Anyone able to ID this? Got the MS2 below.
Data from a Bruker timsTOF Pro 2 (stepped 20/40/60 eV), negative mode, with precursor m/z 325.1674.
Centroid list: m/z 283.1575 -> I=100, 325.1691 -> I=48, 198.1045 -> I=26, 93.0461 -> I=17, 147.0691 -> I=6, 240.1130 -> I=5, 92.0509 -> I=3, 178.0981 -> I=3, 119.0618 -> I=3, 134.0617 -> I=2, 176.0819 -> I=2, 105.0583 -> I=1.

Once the [M-H]- adduct is accounted for, M = 325.1674 + 1.0073 = 326.1747 Da.
Accurate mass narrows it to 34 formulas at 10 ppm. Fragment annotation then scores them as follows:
C18H22N4O2 +1.2 ppm, 100%
C16H21F3N4 +8.7 ppm, 100%
C14H18N10 +9.5 ppm, 100%
C18H22N4O2 or C14H18N10? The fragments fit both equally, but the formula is C18H22N4O2 (+1.2 ppm, RDBE 10).
Annotated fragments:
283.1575 C16H19N4O-, loss of ketene (C2H2O)
240.1130 C14H14N3O-, loss of C4H7NO
198.1045 C12H12N3-, loss of C6H9NO2
93.0461 C5H5N2-, loss of C13H16N2O2
92.0509 C6H6N-, loss of C12H15N3O2
Substructures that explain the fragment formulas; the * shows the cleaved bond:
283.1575 *Nc1cccc(CNc2ccc(C(=O)NCCC)cn2)c1
240.1130 *c1ccc(NCc2cccc(NC(C)=O)c2)nc1
198.1045 *Nc1cccc(CNc2ccc(*)cn2)c1
93.0461 *Nc1ccc(*)cn1
Identified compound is 6-{[(3-acetamidophenyl)methyl]amino}-N-propylpyridine-3-carboxamide; C18H22N4O2; CCCNC(=O)c1ccc(NCc2cccc(NC(C)=O)c2)nc1
